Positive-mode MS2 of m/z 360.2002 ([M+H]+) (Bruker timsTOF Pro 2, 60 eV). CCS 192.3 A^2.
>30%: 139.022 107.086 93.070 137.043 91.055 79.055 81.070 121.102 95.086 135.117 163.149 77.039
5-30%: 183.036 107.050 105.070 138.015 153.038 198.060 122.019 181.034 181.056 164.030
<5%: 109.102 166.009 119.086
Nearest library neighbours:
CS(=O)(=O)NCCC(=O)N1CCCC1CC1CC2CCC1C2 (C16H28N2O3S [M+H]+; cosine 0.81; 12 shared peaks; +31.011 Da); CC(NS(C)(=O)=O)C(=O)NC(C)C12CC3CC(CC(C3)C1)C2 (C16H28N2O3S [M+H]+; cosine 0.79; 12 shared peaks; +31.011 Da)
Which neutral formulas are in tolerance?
C21H29NO2S (+2.8 ppm), C12H29N3O9 (+7.1 ppm), C18H31Cl2N3 (+9.5 ppm); 42 CHNOPSFCl formulas within 10 ppm
Determine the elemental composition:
C21H29NO2S
Diagnostic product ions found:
91.055 = benzyl/tropylium, 77.039 = phenyl
Putative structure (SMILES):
CC(NC(=O)Cc1ccc(S(C)=O)cc1)C12CC3CC(CC(C3)C1)C2
